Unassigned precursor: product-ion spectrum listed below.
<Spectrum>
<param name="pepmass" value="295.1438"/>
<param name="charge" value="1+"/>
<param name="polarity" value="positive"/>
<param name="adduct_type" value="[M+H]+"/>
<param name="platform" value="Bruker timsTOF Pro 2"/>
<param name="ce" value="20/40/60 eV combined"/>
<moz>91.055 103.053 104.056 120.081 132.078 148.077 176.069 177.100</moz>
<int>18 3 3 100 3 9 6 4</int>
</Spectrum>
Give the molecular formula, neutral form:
C18H18N2O2
What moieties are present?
amide; benzene ring
Structural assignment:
O=C(Cc1ccccc1)NCC(=O)N1CCc2ccccc21
Give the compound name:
N-[2-(2,3-dihydro-1H-indol-1-yl)-2-oxoethyl]-2-phenylacetamide
